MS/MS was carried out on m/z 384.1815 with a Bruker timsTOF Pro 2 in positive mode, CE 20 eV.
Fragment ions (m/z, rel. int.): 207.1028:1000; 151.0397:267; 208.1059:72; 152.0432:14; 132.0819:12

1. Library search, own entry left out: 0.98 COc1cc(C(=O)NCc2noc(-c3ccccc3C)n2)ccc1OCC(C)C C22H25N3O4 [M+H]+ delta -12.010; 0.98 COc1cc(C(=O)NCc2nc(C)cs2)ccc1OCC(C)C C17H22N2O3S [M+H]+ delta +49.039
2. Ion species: [M+H]+
3. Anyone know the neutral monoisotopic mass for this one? 383.1733
4. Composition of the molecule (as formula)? C22H25NO5
5. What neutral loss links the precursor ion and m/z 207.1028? C10H11NO2
6. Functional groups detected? carboxylic acid; amide; methoxy; benzene ring
7. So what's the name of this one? 2-[3-methoxy-4-(2-methylpropoxy)benzamido]-2,3-dihydro-1H-indene-2-carboxylic acid
8. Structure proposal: COc1cc(C(=O)NC2(C(=O)O)Cc3ccccc3C2)ccc1OCC(C)C
